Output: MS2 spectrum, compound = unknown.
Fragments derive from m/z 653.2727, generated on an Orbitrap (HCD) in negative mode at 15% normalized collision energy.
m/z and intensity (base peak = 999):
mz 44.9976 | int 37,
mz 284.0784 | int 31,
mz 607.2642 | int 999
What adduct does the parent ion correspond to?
[M+HCOO]-
Top-ranked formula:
C33H40N2O9
Can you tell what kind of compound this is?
Yohimbine alkaloids
Identify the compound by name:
reserpine
SMILES:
COC(=O)C1C2CC3c4[nH]c5cc(OC)ccc5c4CCN3CC2CC(OC(=O)c2cc(OC)c(OC)c(OC)c2)C1OC
Best-known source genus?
Rauvolfia
